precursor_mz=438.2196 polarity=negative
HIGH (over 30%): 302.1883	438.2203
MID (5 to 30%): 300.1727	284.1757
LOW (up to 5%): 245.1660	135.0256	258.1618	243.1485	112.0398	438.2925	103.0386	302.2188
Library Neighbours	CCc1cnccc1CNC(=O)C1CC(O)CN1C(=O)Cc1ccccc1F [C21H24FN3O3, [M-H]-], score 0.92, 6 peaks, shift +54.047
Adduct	[M-H]-
Formula	C25H30FN3O3
Fragments	284.1757 C17H22N3O-, 245.1660 C15H21N2O-
Smiles	C1C(O)CN(C(=O)Cc2ccccc2F)C1C(=O)NC1CC(C)N(Cc2ccccc2)C1
Instrument	Bruker timsTOF Pro 2
Collision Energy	stepped 20/40/60 eV
Ccs	205.8
